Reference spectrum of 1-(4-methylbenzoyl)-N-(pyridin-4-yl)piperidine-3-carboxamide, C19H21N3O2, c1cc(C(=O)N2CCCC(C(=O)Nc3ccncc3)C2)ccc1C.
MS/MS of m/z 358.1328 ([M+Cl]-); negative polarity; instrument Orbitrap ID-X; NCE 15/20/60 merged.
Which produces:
41.9980	22	CNO-
93.0453	353	C5H5N2-
133.0652	55	C9H9O-
135.0446	64
160.0762	276	C10H10NO-
322.1559	999	C19H20N3O2-
358.1328	37
